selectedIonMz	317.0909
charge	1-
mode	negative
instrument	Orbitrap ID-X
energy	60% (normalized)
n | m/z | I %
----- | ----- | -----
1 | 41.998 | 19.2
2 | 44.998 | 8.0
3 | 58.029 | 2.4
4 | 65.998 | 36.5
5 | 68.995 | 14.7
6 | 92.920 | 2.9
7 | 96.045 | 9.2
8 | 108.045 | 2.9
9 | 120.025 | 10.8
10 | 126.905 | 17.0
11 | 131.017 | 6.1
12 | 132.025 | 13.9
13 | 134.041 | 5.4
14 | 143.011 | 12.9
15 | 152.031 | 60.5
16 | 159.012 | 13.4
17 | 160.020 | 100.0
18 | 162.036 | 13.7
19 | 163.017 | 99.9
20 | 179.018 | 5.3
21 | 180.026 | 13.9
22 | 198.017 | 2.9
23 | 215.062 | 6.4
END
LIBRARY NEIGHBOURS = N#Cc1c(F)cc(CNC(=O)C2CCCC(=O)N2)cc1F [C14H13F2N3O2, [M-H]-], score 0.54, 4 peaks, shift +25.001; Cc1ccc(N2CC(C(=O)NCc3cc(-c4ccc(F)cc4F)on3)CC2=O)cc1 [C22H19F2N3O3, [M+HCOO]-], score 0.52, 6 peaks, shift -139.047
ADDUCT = [M-H]-
FORMULA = C14H14F4N2O2
FRAGMENTS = 163.017 C7H3F4-; 160.020 C9H3FNO-; 152.031 C8H4F2N-
SMILES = O=C1CCCC(C(=O)NCc2ccc(F)cc2C(F)(F)F)N1
